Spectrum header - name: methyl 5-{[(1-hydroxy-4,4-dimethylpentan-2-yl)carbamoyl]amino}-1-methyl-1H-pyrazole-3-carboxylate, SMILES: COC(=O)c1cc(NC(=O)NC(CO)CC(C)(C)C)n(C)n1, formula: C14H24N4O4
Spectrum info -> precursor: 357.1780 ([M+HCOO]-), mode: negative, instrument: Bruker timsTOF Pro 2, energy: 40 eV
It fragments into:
strong (>30%): 154.061 [C6H8N3O2-]
medium (5-30%): 139.039 156.102 [C8H14NO2-]
CCS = 271.1
